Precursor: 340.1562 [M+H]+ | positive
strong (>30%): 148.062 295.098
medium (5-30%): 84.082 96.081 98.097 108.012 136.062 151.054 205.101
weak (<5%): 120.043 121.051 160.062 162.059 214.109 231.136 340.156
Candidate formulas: C12H26ClN5O2S (-1.9 ppm), C13H21N7O2S (+3.5 ppm), C14H26FNO5S (-7.8 ppm), C21H22FNS (+9.5 ppm); 44 CHNOPSFCl formulas within 10 ppm. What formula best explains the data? C13H21N7O2S. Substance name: N,N-dimethyl-2-{[(7H-purin-6-yl)amino]methyl}piperidine-1-sulfonamide. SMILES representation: CN(C)S(=O)(=O)N1CCCCC1CNc1ncnc2nc[nH]c12. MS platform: Bruker timsTOF Pro 2. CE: 40 eV.
